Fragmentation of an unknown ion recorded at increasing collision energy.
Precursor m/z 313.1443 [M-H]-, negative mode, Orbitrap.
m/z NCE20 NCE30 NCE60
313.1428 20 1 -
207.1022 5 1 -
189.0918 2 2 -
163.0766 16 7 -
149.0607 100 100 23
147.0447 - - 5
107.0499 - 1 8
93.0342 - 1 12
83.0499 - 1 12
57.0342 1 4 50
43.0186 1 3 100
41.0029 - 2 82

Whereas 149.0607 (C9H9O2-) is the most intense fragment under gentle conditions, 43.0186 (C2H3O-) prevails under harsh ones.
1. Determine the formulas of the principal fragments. 163.0766 C10H11O2-, 149.0607 C9H9O2-, 93.0342 C6H5O-, 83.0499 C5H7O-, 57.0342 C3H5O-, 43.0186 C2H3O-, 41.0029 C2HO-
2. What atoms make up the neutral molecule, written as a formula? C19H22O4
3. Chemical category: Phenylpropanoids and polyketides > Diarylheptanoids > Linear diarylheptanoids
4. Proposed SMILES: O=C(CCc1ccc(O)cc1)CC(O)CCc1ccc(O)cc1
5. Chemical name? Platyphyllonol
